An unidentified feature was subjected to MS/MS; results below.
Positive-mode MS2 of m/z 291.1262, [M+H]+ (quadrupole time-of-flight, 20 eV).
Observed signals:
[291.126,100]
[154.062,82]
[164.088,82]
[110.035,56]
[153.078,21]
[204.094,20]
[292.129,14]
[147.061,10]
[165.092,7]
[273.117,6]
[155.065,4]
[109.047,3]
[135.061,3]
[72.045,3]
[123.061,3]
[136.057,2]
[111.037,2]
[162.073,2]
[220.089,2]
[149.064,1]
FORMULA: C14H15FN4O2
GROUPS: amide; benzene ring; morpholine; aryl fluoride
SMILES: Cn1ncc(C(=O)N2CCOC(c3ccccc3F)C2)n1
